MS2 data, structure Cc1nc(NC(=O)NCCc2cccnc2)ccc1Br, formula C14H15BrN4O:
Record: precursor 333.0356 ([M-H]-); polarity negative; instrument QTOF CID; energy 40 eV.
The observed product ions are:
78.9189; 100% | 184.9700; 67% | 186.9720; 9%
